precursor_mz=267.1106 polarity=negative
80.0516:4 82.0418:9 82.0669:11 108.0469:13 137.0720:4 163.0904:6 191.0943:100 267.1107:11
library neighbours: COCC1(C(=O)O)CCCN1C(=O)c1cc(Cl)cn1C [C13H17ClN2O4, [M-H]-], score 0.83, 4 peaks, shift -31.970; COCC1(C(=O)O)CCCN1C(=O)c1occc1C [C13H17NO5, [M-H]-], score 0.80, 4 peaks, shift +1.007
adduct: [M-H]-
formula: C11H16N4O4
precursor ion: C11H15N4O4-
fragments: 191.0943 C9H11N4O-, 108.0469 C6H6NO-, 82.0669 C5H8N-
groups: carboxylic acid, amide, methoxy, pyrrolidine
smiles: COCC1(C(=O)O)CCCN1C(=O)c1cnnn1C
instrument: Bruker timsTOF Pro 2
collision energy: 20/40/60 eV combined
ccs: 156.8
